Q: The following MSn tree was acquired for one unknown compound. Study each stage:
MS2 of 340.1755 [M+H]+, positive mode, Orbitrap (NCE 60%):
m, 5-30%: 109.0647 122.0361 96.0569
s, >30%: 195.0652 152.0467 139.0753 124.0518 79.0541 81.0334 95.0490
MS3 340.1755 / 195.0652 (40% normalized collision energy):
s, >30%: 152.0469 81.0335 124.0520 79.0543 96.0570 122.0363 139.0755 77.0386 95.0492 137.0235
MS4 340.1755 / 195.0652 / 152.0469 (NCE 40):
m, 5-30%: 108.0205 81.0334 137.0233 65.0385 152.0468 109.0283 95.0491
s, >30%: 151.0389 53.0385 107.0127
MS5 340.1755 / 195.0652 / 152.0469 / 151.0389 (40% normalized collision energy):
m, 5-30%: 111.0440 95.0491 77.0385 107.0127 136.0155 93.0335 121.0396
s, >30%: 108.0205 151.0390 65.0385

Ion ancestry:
C17H26NO6+, minus C7H15NO2 gives C10H11O4+, minus C2H3O gives C8H8O3+, minus H gives C8H7O3+
Formula	C17H25NO6
Smiles	COC(=O)C(CC(C)C)NC(=O)c1cc(OC)c(OC)c(OC)c1
